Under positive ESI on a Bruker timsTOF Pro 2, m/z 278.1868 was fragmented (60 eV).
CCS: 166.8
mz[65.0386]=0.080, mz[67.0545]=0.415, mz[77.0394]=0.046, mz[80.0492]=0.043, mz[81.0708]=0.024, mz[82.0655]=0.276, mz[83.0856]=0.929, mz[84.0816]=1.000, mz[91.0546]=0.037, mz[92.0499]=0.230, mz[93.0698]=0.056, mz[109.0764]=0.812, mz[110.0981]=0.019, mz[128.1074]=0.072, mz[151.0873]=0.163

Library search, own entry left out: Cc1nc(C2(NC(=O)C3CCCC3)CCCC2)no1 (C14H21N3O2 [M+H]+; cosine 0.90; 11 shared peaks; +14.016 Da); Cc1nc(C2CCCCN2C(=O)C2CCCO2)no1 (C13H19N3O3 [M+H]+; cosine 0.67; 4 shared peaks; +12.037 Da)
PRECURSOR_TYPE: [M+H]+
What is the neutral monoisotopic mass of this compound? 277.1790
Composition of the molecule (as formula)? C15H23N3O2
Best-matching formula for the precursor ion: C15H24N3O2+
Resolved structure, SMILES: Cc1nc(C2(NC(=O)C3CCCCC3)CCCC2)no1
